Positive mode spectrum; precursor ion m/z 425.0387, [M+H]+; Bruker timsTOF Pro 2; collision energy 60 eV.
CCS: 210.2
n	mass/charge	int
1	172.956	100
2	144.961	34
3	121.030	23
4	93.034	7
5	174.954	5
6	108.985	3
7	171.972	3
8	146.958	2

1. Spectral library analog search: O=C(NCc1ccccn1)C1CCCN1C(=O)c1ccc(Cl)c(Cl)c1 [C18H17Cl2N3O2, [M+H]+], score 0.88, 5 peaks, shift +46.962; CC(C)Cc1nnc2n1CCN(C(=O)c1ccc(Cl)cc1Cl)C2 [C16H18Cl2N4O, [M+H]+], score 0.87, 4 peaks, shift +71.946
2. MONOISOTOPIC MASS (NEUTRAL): 424.0305
3. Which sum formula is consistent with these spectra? C18H12Cl2F2N4O2
4. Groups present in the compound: amide, benzene ring, pyrazole, aryl chloride
5. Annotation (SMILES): c1c(Cl)cc(C(=O)Nc2ccc(C(=O)Nc3cnn(C(F)F)c3)cc2)cc1Cl
